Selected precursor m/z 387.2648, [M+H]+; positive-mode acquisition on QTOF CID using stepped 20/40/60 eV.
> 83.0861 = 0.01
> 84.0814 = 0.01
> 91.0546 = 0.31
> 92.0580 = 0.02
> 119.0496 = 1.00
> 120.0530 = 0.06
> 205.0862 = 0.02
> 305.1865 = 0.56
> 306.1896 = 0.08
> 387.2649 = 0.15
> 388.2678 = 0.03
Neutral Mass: 386.2569
Candidate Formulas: C14H36FN6O3P (+1.2 ppm), C23H34N2O3 (+1.5 ppm), C22H39ClO3 (-3.2 ppm); 31 CHNOPSFCl formulas within 10 ppm
Formula: C23H34N2O3
Smiles: CCC(OC1CCCCC1)C(=O)NC1CCN(C(=O)c2ccc(C)cc2)CC1
